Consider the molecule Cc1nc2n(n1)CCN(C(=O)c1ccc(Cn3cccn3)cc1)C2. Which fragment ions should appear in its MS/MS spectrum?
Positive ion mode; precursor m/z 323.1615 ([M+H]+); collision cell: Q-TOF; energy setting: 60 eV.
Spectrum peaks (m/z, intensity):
[77.039, 68] C6H5+
[84.056, 36] C3H6N3+
[89.039, 114] C7H5+
[90.047, 156] C7H6+
[91.055, 999] C7H7+
[103.054, 37] C8H7+
[105.034, 75] C7H5O+
[115.055, 37]
[116.050, 72] C8H6N+
[118.042, 56] C6H4N3+
[118.066, 65] C8H8N+
[130.065, 55] C9H8N+
[137.083, 105] C6H9N4+
[144.045, 70] C9H6NO+
[144.081, 52] C10H10N+
[157.077, 89] C10H9N2+
